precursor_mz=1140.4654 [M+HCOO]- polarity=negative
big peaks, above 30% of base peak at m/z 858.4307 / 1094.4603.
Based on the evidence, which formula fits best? C54H69N11O10S2. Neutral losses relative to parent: CH2O2 (formic acid from the adduct) to 1094.4603. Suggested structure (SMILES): O=C1NC(C(C)C)C(=O)NC(C(=O)NC(C(N)=O)C(C)O)CSSCC(NC(=O)C(N)Cc2ccc3ccccc3c2)C(=O)NC(Cc2ccc(O)cc2)C(=O)NC(Cc2c[nH]c3ccccc23)C(=O)NC1CCCCN. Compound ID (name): Lanreotide. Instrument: Orbitrap ID-X. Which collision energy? 20% (normalized).
